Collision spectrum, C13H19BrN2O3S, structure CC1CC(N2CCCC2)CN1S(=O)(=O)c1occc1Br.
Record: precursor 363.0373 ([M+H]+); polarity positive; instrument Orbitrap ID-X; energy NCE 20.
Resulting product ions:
363.0370 ... 100
320.9903 ... 26
111.0913 ... 9
217.1005 ... 7
153.1382 ... 6
112.0991 ... 6
110.0961 ... 4
194.1285 ... 2
96.0804 ... 2
